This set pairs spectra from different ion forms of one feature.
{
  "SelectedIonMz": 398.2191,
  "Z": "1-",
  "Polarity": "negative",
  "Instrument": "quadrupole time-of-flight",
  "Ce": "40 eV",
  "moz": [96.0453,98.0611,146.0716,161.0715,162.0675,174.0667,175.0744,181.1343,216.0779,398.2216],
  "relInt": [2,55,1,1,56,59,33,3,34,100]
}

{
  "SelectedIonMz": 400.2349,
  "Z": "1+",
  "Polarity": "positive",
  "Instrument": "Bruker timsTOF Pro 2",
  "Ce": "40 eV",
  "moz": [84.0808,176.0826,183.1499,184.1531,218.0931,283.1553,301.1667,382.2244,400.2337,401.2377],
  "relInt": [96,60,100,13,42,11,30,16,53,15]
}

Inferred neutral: 399.2264 from 398.2191 as [M-H]-, 399.2276 from 400.2349 as [M+H]+
What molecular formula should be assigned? C21H29N5O3. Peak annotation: from the [M+H]+ precursor, 301.1667 C16H21N4O2+, 218.0931 C11H12N3O2+, 183.1499 C10H19N2O+, 176.0826 C9H10N3O+, 84.0808 C5H10N+. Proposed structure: Cc1nc2cc(O)nn2c(C)c1CCC(=O)N1CCCC(N2CCCCC2=O)C1.
